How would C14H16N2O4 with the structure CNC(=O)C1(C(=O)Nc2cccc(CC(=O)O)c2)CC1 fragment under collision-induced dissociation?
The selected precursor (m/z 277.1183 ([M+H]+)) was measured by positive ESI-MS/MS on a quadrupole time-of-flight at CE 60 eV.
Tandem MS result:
[77.040,96](C6H5+) [127.054,93] [132.046,49](C8H6NO+) [143.073,73](C10H9N+) [144.081,46](C10H10N+) [153.058,58](C11H7N+) [154.065,100](C11H8N+) [182.060,58](C12H8NO+).
CCS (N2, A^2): 162.2
